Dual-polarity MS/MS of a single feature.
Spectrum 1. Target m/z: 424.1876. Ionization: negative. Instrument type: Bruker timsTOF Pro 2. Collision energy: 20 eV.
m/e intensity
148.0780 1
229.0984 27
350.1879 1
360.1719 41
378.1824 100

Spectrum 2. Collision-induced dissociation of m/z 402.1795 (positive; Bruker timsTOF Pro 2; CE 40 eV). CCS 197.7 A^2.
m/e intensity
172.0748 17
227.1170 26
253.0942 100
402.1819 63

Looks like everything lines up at 379.1894 from 424.1876 as [M+HCOO]-, 379.1903 from 402.1795 as [M+Na]+ neutral.
Q: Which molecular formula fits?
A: C22H25N3O3
Q: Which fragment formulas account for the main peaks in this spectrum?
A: from the [M+HCOO]- precursor, 378.1824 C22H24N3O3-, 360.1719 C22H22N3O2-, 229.0984 C13H13N2O2-
Q: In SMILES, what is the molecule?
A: O=C(NCc1cccc(NC(=O)C2CCC2)c1)NC1c2ccccc2CC1O
